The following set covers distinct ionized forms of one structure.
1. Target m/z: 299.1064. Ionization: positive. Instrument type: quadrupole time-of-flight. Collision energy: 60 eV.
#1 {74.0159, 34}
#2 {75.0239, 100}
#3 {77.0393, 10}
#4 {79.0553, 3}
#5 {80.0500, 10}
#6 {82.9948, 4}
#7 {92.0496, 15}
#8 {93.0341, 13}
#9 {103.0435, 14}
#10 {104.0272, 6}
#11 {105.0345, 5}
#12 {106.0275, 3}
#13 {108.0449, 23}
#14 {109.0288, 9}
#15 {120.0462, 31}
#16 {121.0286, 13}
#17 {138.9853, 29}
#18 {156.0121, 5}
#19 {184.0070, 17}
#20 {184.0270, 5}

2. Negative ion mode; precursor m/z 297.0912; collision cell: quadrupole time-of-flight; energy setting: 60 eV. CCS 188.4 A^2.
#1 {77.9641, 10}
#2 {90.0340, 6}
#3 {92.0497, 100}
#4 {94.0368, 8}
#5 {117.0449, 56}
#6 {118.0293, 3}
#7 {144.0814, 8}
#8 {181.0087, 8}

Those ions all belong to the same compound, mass 298.0991 from 299.1064 as [M+H]+, 298.0985 from 297.0912 as [M-H]-.
FORMULA: C13H18N2O4S
FRAGMENTS: from the [M-H]- precursor, 181.0087 C7H5N2O2S-; 144.0814 C10H10N-; 92.0497 C6H6N-; 90.0340 C6H4N-; 77.9641 NO2S-
SMILES: COCC(NC(=O)c1ccc(S(N)(=O)=O)cc1)C1CC1
